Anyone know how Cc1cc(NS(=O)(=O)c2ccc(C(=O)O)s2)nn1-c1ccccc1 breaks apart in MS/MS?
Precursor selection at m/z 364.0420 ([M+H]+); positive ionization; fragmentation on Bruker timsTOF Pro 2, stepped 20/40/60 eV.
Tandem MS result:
- ABUNDANT: 172.0882 [C10H10N3+]; 173.0956; 364.0424 [C15H14N3O4S2+]
- LESS ABUNDANT: 130.0659; 131.0625; 145.0778; 155.0615 [C10H7N2+]; 157.0709
- LOW ABUNDANCE: 118.0661; 129.0585
CCS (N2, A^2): 181.5
